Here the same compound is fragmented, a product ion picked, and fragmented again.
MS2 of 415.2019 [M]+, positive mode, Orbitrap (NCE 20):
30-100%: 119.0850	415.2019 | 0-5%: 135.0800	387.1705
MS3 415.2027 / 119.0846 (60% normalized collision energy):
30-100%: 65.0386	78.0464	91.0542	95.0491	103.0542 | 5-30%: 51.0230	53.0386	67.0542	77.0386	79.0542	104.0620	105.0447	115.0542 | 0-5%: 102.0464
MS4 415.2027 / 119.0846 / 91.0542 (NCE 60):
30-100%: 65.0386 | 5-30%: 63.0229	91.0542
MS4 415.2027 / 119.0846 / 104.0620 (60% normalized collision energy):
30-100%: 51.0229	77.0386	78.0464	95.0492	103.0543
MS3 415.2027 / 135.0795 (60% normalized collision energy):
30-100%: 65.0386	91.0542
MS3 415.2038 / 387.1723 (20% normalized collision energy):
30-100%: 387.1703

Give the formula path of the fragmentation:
C26H27N2O3+, minus C2H4 gives C24H23N2O3+
1. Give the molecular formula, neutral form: C26H27N2O3+
2. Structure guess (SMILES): CCOC(=O)c1ccccc1-c1c2ccc(=[N+](C)C)cc-2oc2cc(N(C)C)ccc12
3. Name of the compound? tetramethylrhodamine ethyl ester(1+)
